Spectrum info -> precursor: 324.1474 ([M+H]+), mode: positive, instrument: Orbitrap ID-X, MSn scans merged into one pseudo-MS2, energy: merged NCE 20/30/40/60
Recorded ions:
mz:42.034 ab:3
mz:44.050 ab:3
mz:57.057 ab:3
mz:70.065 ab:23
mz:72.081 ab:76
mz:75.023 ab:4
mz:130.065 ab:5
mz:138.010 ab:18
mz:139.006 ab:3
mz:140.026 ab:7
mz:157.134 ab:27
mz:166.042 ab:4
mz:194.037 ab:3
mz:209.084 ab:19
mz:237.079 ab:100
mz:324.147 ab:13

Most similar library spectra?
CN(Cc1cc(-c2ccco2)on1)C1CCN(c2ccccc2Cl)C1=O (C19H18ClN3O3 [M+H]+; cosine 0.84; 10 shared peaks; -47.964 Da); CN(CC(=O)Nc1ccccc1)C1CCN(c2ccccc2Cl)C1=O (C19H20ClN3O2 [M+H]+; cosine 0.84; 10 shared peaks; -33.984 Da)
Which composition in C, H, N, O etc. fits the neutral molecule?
C16H22ClN3O2
Best-matching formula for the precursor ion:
C16H23ClN3O2+
Class-specific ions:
70.065 = pyrrolinium (proline/pyrrolidine immonium)
Write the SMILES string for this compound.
c1cccc(Cl)c1N1CCC(N(C)CC(=O)NC(C)C)C1=O
